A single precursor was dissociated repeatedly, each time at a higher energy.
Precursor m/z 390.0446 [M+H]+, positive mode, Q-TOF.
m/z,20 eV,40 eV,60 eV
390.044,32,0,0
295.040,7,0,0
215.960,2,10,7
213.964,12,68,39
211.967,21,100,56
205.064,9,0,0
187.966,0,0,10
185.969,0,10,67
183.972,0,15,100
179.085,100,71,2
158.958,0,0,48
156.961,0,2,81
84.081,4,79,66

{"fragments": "211.967 C9H4Cl2NO+, 84.081 C5H10N+", "formula": "C15H17Cl2N3O3S", "smiles": "O=S(C)(=O)NC1CCN(C(=O)c2[nH]c3ccc(Cl)cc3c2Cl)CC1"}
